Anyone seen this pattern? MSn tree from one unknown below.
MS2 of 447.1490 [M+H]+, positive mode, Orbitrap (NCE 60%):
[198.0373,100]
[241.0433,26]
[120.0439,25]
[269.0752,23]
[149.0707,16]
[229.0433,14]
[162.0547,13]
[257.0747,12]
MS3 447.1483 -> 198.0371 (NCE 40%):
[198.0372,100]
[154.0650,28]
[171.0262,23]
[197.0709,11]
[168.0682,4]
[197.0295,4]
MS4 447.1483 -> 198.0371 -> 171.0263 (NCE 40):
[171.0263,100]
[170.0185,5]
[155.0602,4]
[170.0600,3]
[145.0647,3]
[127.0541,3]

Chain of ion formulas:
C24H23N4O3S+ -(C12H15N3O3)-> C12H8NS+ -(CHN)-> C11H7S+
Which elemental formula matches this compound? C24H22N4O3S. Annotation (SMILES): CCN1C(=O)c2cccnc2Sc2cc(CNC(=O)c3ccc(NC(C)=O)cc3)ccc21. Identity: 4-ACETAMIDO-N-[(6-ETHYL-5-OXO-5,6-DIHYDROPYRIDO[2,3-B][1,5]BENZOTHIAZEPIN-9-YL)METHYL]BENZAMIDE.
